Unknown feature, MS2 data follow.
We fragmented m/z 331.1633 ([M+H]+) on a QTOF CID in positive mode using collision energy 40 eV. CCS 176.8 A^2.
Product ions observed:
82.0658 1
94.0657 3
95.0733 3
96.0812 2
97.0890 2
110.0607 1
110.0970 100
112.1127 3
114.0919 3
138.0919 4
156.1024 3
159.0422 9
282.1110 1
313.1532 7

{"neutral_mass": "330.1555", "fragments": "313.1532 C16H20F3N2O+; 159.0422 C8H6F3+; 110.0970 C7H12N+", "neutral_losses": "H2O (water) to 313.1532", "formula": "C16H21F3N2O2", "groups": "amide, alcohol, tertiary amine, benzene ring, piperidine, trifluoromethyl", "smiles": "CN1CCCC(O)(CC(=O)NCc2ccc(C(F)(F)F)cc2)C1"}
